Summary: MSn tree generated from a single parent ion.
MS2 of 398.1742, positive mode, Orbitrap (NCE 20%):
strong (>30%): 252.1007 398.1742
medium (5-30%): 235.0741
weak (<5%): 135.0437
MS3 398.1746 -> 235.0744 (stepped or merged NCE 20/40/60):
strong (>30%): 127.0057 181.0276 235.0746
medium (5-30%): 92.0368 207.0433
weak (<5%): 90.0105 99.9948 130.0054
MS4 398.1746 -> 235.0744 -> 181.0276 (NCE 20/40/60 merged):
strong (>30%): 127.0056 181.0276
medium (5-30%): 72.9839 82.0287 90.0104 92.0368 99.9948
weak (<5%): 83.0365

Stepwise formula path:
C21H25ClN5O+ -(C10H13NO)-> C11H12ClN4+ -(C4H6)-> C7H6ClN4+
Adduct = [M+H]+
Formula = C21H24ClN5O
Smiles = O=C(CCCc1ccccc1)NC1CCN(c2nnc3ccc(Cl)cn23)CC1
Name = N-(1-{6-CHLORO-[1,2,4]TRIAZOLO[4,3-A]PYRIDIN-3-YL}PIPERIDIN-4-YL)-4-PHENYLBUTANAMIDE
